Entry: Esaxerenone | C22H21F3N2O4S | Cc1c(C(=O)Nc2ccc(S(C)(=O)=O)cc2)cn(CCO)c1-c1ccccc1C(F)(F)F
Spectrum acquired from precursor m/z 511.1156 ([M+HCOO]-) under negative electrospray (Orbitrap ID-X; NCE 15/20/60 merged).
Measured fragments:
major (above 30% of base peak): [68.9954	170.0277	465.1086]
moderate (5-30%): [122.0245	155.0043	168.0814	184.0562	224.0689	286.1107	365.0960]
minor (below 5%): [41.9982	44.9979	196.0073	198.0724	302.1055	322.0906]
